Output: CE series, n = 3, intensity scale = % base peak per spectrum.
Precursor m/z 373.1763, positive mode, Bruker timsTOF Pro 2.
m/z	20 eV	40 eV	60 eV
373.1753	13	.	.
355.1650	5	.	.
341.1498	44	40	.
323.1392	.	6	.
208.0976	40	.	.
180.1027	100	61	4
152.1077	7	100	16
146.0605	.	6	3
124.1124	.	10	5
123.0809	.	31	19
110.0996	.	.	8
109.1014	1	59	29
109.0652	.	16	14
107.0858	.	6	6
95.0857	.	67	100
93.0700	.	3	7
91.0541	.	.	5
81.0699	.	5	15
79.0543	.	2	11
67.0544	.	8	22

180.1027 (C10H14NO2+) dominates at low energy and 95.0857 (C7H11+) at high energy.
Question: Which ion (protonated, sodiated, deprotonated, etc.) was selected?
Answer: [M+H]+
Question: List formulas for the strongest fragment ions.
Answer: 341.1498 C19H21N2O4+, 208.0976 C11H14NO3+, 180.1027 C10H14NO2+, 152.1077 C9H14NO+, 124.1124 C8H14N+, 123.0809 C8H11O+, 109.1014 C8H13+, 109.0652 C7H9O+
Question: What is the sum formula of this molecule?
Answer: C20H24N2O5
Question: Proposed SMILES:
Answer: O=C(CN1C(=O)CC2(CCCCC2)C1=O)Nc1cc(C(=O)OC)ccc1C
